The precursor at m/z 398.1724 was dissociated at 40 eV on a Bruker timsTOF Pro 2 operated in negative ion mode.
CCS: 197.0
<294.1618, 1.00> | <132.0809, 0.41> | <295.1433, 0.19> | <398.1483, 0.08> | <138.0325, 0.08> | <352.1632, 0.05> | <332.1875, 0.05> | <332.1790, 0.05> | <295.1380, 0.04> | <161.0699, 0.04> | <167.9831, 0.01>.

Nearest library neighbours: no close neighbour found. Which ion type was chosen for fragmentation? [M+HCOO]-. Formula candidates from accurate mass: C20H23N3O3 (+0.7 ppm), C13H23N9OS (-1.2 ppm), C15H23F4N3O2 (+4.4 ppm), C18H20FN7 (-6.3 ppm); 46 CHNOPSFCl formulas within 10 ppm. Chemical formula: C20H23N3O3. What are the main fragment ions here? 295.1433 C18H19N2O2-, 294.1618 C18H20N3O-, 132.0809 C9H10N-. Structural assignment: Cc1cccc(N2CCN(C(=O)c3cccc(OCC(N)=O)c3)CC2)c1.
